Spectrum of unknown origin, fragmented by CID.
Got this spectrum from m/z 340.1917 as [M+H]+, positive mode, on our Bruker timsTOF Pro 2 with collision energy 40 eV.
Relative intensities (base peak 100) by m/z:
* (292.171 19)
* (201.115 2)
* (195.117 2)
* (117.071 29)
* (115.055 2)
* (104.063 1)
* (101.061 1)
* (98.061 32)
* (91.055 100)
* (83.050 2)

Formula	C21H25NO3
Smiles	O=C(NCC(Cc1ccccc1)c1ccccc1)C1(O)CCOCC1
